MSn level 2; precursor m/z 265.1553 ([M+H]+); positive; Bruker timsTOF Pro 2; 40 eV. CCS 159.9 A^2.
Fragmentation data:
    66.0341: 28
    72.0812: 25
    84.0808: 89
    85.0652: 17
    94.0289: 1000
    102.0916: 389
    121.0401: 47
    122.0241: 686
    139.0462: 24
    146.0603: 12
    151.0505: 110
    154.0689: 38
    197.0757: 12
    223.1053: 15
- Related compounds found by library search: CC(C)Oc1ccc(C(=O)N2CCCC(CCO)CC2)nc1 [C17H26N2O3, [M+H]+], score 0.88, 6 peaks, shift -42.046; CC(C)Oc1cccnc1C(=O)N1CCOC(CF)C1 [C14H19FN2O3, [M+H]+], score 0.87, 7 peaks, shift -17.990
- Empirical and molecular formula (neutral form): C14H20N2O3
- Write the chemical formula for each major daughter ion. 122.0241 C6H4NO2+, 102.0916 C5H12NO+, 94.0289 C5H4NO+
- Suggested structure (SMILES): OCC1(C)CN(C(=O)c2ncccc2OC(C)C)C1
